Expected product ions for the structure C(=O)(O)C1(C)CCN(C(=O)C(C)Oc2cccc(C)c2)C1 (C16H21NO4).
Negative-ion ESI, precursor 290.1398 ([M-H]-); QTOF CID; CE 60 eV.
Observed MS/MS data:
s >30% | 107.051 [C7H7O-]
m 5-30% | 106.067 [C7H8N-]; 106.043 [C7H6O-]; 92.027 [C6H4O-]
CCS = 171.0
